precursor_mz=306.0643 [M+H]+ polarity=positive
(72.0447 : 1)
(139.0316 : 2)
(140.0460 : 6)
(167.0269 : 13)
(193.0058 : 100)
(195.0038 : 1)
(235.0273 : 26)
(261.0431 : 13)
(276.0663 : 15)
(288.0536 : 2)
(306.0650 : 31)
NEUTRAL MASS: 305.0567
FORMULA: C14H12ClN3O3
PRECURSOR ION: C14H13ClN3O3+
SMILES: CCc1nonc1NC(=O)c1oc2ccc(Cl)cc2c1C
NAME: 5-chloro-N-(4-ethyl-1,2,5-oxadiazol-3-yl)-3-methyl-1-benzofuran-2-carboxamide
INSTRUMENT: Bruker timsTOF Pro 2
COLLISION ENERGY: 20 eV
CCS: 167.2
